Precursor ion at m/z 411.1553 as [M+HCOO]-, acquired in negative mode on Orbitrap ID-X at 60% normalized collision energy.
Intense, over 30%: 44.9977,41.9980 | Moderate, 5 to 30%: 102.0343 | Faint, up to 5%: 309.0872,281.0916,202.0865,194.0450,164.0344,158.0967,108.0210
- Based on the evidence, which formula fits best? C21H22N2O4
- Assign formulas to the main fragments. 309.0872 C17H13N2O4-, 202.0865 C12H12NO2-, 102.0343 C7H4N-, 41.9980 CNO-
- Candidate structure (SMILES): COc1cc2c(cc1C(=O)NCCc1c[nH]c3ccccc13)OCCCO2
